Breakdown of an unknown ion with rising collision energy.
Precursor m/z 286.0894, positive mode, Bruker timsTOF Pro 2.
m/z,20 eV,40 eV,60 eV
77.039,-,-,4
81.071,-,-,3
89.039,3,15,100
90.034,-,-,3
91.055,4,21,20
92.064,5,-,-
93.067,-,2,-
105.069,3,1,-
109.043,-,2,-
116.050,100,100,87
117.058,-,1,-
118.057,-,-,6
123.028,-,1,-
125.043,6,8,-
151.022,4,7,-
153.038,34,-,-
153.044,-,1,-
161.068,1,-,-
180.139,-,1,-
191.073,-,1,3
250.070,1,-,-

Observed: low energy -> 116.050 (C8H6N+) base peak; high energy -> 89.039 (C7H5+) base peak.
Q: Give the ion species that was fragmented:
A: [M+H]+
Q: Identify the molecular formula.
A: C16H15NO2S
Q: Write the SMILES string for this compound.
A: Cc1ccc(C)c(S(=O)(=O)Cc2ccc(C#N)cc2)c1
Q: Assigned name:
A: 4-[(2,5-dimethylbenzenesulfonyl)methyl]benzonitrile
